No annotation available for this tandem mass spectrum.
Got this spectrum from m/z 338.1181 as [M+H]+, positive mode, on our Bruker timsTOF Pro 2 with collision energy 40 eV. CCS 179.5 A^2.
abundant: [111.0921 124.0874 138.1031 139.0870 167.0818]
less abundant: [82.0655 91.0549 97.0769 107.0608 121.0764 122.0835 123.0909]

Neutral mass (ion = [M+H]+): 338.1181 - 1.0073 = 337.1108 Da.
Taking C15H19N3O4S from the 67 candidates at 10 ppm (+3.5 ppm error, RDBE 8).
Fragment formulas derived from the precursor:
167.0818 C8H11N2O2+, loss of C7H9NO2S
139.0870 C7H11N2O+, loss of C8H9NO3S
138.1031 C7H12N3+, loss of C8H8O4S
124.0874 C6H10N3+, loss of C9H10O4S
123.0909 C7H11N2+, loss of C8H9NO4S
122.0835 C7H10N2+, loss of C8H10NO4S
111.0921 C6H11N2+, loss of C9H9NO4S
107.0608 C6H7N2+, loss of C9H13NO4S
91.0549 C7H7+, loss of C8H13N3O4S
These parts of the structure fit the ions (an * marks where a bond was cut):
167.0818 *C(C(=O)O)c1c(C)nn(C)c1C
138.1031 *NC(*)c1c(C)nn(C)c1C
123.0909 *C(*)c1c(C)nn(C)c1C
122.0835 *C(*)c1c(C)nn(C)c1C
The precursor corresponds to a C15H19N3O4S species with structure Cc1ccc(S(=O)(=O)NC(C(=O)O)c2c(C)nn(C)c2C)cc1.
Stereochemistry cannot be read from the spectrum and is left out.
